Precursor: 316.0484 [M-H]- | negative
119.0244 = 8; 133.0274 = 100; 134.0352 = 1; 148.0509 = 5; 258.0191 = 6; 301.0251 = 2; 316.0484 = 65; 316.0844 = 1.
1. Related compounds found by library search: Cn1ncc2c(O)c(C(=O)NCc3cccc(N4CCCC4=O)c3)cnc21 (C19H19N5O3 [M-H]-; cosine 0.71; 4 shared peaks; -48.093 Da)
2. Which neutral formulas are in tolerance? C10H21Cl2N3S2 (+0.9 ppm), C9H12F4N3O3P (+1.4 ppm), C13H14ClF2N3S (-2.6 ppm), C15H12ClN3O3 (-3.3 ppm); 33 CHNOPSFCl formulas within 5 ppm
3. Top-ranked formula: C15H12ClN3O3
4. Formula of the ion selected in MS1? C15H11ClN3O3-
5. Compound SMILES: COc1ccc(Cc2nc(-c3ccc(=O)[nH]c3)no2)cc1Cl
6. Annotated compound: 5-{5-[(3-CHLORO-4-METHOXYPHENYL)METHYL]-1,2,4-OXADIAZOL-3-YL}-1,2-DIHYDROPYRIDIN-2-ONE
7. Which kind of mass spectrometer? Orbitrap ID-X
8. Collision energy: 20% (normalized)
